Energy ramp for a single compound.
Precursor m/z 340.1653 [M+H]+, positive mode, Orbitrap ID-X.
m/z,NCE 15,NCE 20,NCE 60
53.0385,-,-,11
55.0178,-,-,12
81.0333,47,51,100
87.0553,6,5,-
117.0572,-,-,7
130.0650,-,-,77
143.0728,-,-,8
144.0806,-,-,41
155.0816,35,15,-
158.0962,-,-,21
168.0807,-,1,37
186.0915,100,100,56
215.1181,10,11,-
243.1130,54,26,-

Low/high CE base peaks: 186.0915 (C12H12NO+) / 81.0333 (C5H5O+).
- Label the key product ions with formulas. 243.1130 C14H15N2O2+; 215.1181 C13H15N2O+; 186.0915 C12H12NO+; 168.0807 C12H10N+; 158.0962 C11H12N+; 155.0816 C7H11N2O2+; 144.0806 C10H10N+; 130.0650 C9H8N+
- So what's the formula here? C19H21N3O3
- Putative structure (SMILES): O=C(CCCc1c[nH]c2ccccc12)NCC(=O)NCc1ccco1
